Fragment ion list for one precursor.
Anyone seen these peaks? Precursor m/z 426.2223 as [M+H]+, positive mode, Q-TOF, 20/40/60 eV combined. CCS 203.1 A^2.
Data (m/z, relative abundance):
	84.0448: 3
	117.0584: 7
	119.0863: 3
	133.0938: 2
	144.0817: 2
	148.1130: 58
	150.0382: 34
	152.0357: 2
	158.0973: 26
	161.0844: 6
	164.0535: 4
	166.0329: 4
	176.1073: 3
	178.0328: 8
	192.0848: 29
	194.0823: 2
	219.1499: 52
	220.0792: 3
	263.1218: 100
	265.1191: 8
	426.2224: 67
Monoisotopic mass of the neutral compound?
425.2137
What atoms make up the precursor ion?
C24H32N3O2S+
Identify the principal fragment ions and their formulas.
263.1218 C14H19N2OS+; 219.1499 C13H19N2O+; 148.1130 C10H14N+
The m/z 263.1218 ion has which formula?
C14H19N2OS+
The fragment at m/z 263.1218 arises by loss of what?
C10H13NO
Deduce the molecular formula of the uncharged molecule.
C24H31N3O2S
Sum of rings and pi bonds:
11
Structural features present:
amide; tertiary amine; thioether; benzene ring
2D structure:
Cc1cc(C)c(NC(=O)CN(C)CC(=O)N2CCC(C)Sc3ccccc32)c(C)c1
